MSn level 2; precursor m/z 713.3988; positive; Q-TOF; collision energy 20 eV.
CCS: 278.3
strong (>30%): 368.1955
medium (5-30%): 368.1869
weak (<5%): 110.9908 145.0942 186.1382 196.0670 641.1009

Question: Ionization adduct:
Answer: [2M+Na]+
Question: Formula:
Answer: C19H27N3O3
Question: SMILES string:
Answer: CCNC(=O)CCCC(=O)Nc1ccc(C(=O)NC2CCCC2)cc1
Question: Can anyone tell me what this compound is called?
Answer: N'-[4-(cyclopentylcarbamoyl)phenyl]-N-ethylpentanediamide
